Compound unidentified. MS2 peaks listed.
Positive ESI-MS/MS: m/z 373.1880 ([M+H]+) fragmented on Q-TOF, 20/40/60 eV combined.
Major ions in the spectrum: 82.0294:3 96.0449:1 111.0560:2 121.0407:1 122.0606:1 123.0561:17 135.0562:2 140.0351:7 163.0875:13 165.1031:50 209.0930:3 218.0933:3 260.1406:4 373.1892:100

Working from [M+H]+: M = 373.1880 - 1.0073 = 372.1807 Da.
Candidates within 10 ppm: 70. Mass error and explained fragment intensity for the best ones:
C16H25FN4O5 -0.5 ppm, 93%
C17H29N2O5P -1.8 ppm, 93%
C18H29ClN2O4 -2.3 ppm, 93%
C19H24N4O4 +2.6 ppm, 100%
C13H25N8O3P +5.4 ppm, 100%
Tie-break: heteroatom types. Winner C19H24N4O4 (+2.6 ppm, RDBE 10); runner-up C13H25N8O3P needs more element kinds.
Working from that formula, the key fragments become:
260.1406 C14H18N3O2+, loss of C5H7NO2
218.0933 C11H12N3O2+, loss of C8H13NO2
165.1031 C9H13N2O+, loss of C10H12N2O3
163.0875 C9H11N2O+, loss of C10H14N2O3
140.0351 C6H6NO3+, loss of C13H19N3O
123.0561 C6H7N2O+, loss of C13H18N2O3
Structural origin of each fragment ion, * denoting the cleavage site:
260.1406 *C(=O)N1CCC(Oc2cccnc2N2CCCC2)C1
165.1031 *Oc1cccnc1N1CCCC1
163.0875 *Oc1cccnc1N1CCCC1
140.0351 *C(=O)c1cc(COC)on1
ID: COCc1cc(C(=O)N2CCC(Oc3cccnc3N3CCCC3)C2)no1  FORMULA: C19H24N4O4
Stereo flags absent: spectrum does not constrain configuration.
